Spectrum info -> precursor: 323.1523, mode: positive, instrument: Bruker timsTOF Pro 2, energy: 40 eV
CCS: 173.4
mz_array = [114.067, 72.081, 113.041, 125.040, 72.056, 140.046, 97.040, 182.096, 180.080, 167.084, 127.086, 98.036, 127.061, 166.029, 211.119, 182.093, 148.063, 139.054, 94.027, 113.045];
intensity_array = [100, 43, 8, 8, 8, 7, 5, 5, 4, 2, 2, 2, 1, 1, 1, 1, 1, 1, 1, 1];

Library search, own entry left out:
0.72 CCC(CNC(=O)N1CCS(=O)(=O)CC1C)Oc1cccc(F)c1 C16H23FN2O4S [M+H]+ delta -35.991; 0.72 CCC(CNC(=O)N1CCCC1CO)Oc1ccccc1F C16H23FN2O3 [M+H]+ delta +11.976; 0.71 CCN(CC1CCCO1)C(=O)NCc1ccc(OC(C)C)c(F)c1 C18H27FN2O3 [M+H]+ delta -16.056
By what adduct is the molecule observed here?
[M+H]+
State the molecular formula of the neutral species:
C15H19FN4O3
Which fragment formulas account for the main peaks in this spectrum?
125.040 C7H6FO+, 114.067 C4H8N3O+, 113.041 C6H6FO+, 72.081 C4H10N+, 72.056 C2H6N3+
Connectivity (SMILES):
CCC(CNC(=O)NCc1noc(C)n1)Oc1cccc(F)c1
